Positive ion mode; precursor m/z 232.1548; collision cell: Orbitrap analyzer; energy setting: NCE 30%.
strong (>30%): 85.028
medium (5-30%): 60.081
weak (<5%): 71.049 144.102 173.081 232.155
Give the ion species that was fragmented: [M]+. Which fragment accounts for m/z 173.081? C8H13O4+. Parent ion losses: C3H9N (trimethylamine) to 173.081. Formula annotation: C11H22NO4+. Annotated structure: CCCC(=O)OC(CC(=O)O)C[N+](C)(C)C. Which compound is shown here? O-Butanoylcarnitine. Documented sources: Homo sapiens, Caenorhabditis elegans.
